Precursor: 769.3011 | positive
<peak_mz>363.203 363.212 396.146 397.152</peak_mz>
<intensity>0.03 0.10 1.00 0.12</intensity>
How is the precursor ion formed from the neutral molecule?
[2M+Na]+
Neutral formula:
C20H24ClN3O2
Instrument:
Bruker timsTOF Pro 2
CE:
stepped 20/40/60 eV
CCS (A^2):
278.2
